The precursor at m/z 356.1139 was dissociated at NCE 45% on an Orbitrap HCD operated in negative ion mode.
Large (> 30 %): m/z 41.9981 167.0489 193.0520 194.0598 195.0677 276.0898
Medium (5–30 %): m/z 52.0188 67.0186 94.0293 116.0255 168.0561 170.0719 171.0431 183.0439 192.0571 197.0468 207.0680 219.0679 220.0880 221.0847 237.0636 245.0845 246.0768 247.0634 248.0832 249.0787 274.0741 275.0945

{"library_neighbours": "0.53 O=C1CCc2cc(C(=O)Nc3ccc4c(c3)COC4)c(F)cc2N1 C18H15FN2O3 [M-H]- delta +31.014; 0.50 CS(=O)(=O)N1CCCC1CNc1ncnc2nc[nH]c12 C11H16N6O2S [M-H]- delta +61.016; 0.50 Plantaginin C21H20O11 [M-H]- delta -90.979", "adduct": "[M-H]-", "neutral_mass": "357.1226", "formula": "C20H15N5O2", "rdbe": "16", "smiles": "C#CCNC(=O)c1cc(-c2cccnc2)nc2c1cnn2Cc1ccco1"}
